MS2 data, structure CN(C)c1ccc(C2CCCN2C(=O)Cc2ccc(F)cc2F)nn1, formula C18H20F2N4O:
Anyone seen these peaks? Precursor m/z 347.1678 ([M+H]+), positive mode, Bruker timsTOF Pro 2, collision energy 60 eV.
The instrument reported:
strong (>30%): 161.095 133.078 118.057 132.069 176.119 131.062 160.088 132.081 146.073 106.066 127.036
medium (5-30%): 174.103
Collision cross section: 179.9
